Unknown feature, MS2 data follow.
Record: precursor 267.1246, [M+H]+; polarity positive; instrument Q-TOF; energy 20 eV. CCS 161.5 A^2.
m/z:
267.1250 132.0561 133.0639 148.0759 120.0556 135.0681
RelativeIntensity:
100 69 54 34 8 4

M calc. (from [M+H]+): 267.1246 - 1.0073 = 266.1173 Da
Candidates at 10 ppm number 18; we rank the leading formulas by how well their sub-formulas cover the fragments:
C15H14N4O +2.1 ppm, 100%
C12H15FN4O2 -2.2 ppm, 100%
C8H11FN10 +7.9 ppm, 100%
Tie-break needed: C15H14N4O = C8H11FN10 on fragment coverage. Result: C15H14N4O (+2.1 ppm, RDBE 11).
What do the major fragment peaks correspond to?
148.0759 C9H10NO+, loss of C6H5N3
133.0639 C9H9O+, loss of C6H6N4
132.0561 C7H6N3+, loss of C8H9NO
120.0556 C6H6N3+, loss of C9H9NO
Fragment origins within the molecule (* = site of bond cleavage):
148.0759 *CN1CCOc2ccccc21
132.0561 *Cc1cnc2cnccn12
120.0556 *c1cnc2cnccn12
Confirmed: c1ccc2c(c1)OCCN2Cc1cnc2cnccn12 (C15H14N4O).
